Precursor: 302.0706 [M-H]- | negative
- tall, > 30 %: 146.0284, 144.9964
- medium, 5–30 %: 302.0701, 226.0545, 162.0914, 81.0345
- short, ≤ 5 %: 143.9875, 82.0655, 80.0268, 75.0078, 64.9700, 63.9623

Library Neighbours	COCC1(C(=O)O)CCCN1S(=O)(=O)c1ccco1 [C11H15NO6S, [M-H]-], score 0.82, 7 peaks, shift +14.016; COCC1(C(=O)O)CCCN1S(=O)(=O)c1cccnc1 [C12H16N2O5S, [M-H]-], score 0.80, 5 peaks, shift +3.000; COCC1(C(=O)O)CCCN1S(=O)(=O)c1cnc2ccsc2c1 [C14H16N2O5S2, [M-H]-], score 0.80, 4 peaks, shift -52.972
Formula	C12H17NO6S
Fragments	226.0545 C10H12NO3S-; 146.0284 C5H8NO2S-; 144.9964 C5H5O3S-
Smiles	O=S(=O)(c1ccc(C)o1)N1CCCC1(COC)C(=O)O
Name	2-(methoxymethyl)-1-[(5-methylfuran-2-yl)sulfonyl]pyrrolidine-2-carboxylic acid
Instrument	Bruker timsTOF Pro 2
Collision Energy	20 eV
Ccs	163.6
